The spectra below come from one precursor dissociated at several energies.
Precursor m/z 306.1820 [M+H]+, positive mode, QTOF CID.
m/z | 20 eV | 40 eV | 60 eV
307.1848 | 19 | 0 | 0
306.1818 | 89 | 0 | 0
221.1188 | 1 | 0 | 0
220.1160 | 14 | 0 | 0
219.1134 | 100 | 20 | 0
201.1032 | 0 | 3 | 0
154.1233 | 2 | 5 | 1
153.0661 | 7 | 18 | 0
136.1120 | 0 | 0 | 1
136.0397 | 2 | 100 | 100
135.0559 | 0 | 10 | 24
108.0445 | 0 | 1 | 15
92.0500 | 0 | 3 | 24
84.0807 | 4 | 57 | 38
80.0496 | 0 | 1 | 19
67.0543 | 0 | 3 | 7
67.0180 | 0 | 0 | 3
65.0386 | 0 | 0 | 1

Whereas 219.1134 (C12H15N2O2+) is the most intense fragment under gentle conditions, 136.0397 (C7H6NO2+) prevails under harsh ones.
Fragments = 219.1134 C12H15N2O2+; 153.0661 C7H9N2O2+; 136.0397 C7H6NO2+; 135.0559 C7H7N2O+; 108.0445 C6H6NO+; 92.0500 C6H6N+; 84.0807 C5H10N+; 80.0496 C5H6N+
Formula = C16H23N3O3
Smiles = Cc1cc(=O)c(C(=O)NC2CCCC2N2CCC(O)C2)c[nH]1
